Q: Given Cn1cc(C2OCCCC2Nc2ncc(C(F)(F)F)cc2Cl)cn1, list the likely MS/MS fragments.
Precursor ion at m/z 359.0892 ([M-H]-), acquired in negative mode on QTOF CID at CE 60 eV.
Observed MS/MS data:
M/Z|Abund|Annotation
81.0471|0.17|
111.9998|0.25|
112.0025|0.17|
159.0180|1.00|C6H2F3N2-
194.9934|0.30|C6H3ClF3N2-
CCS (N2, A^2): 178.5
